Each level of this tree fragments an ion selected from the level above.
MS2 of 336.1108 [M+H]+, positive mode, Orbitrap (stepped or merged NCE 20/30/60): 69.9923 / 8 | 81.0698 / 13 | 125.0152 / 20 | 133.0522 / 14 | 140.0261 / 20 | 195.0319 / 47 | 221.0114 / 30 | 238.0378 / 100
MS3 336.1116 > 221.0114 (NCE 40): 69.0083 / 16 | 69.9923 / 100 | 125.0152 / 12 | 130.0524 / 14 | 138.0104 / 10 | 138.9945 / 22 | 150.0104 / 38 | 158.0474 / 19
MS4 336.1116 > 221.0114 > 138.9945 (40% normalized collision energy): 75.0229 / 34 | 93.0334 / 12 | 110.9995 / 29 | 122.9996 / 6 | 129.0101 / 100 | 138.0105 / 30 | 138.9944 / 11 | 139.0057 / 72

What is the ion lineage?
C16H19ClN3O3+ -(C6H13NO)-> C10H6ClN2O2+
- Based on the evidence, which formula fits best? C16H18ClN3O3
- Propose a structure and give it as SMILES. c1c(NC(=O)NC2CCC(O)CC2)noc1-c1cccc(Cl)c1
